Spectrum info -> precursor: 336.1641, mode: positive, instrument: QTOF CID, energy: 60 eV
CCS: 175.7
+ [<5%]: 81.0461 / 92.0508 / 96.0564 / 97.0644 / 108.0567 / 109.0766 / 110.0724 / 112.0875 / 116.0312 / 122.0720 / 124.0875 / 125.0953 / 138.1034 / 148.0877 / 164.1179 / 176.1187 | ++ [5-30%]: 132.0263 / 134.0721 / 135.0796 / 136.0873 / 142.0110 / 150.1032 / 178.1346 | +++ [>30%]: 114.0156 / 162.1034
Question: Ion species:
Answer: [M+H]+
Question: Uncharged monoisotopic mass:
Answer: 335.1558
Question: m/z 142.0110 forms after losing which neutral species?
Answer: C10H18N4
Question: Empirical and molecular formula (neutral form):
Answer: C16H19F2N5O
Question: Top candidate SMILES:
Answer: CC(C)c1nc(C2CCCCN2C(=O)c2ncc(F)cc2F)n[nH]1
